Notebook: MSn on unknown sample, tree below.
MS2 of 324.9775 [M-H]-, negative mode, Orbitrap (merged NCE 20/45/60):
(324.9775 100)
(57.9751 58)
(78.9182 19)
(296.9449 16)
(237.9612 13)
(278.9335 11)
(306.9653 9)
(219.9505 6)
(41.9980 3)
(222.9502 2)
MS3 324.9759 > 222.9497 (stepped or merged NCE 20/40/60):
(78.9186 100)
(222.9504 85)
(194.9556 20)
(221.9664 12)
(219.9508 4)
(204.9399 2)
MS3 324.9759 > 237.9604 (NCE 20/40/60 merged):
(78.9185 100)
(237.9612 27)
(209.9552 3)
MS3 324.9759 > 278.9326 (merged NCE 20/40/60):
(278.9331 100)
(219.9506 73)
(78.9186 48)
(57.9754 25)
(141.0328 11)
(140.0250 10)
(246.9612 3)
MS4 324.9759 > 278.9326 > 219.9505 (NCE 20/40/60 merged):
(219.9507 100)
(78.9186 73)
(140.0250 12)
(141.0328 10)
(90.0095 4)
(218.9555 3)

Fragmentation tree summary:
C11H10BrN4OS- -(C2H6O)-> C9H4BrN4S- -(CHNS)-> C8H3BrN3-
FORMULA: C11H11BrN4OS
CLASS: Thioethers / Aryl thioethers
SMILES: CCSc1nc(=O)c(-c2cc(Br)ccc2N)n[nH]1
